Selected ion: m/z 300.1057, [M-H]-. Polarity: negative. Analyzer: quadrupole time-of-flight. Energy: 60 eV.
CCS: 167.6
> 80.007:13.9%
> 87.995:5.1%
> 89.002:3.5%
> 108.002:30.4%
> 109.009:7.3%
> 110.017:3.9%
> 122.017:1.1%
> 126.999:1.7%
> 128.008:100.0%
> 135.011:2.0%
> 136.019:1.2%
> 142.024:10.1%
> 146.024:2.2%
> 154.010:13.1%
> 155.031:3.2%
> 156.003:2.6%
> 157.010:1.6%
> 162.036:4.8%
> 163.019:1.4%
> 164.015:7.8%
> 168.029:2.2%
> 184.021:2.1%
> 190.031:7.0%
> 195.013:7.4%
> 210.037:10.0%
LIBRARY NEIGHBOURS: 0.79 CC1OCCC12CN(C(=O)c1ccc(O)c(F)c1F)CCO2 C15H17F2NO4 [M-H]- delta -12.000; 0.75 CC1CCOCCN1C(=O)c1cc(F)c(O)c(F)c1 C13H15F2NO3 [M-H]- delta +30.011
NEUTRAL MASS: 301.1126
CANDIDATE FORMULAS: C14H17F2NO4 (+1.4 ppm), C14H21Cl2N3 (+5.7 ppm), C11H17FN5O2P (+8.6 ppm), C20H15NO2 (+9.0 ppm), C12H16F5NO2 (+9.5 ppm); 38 CHNOPSFCl formulas within 10 ppm
FORMULA: C14H17F2NO4
SMILES: c1cc(O)c(F)c(F)c1C(=O)N1CCOCC1CCOC
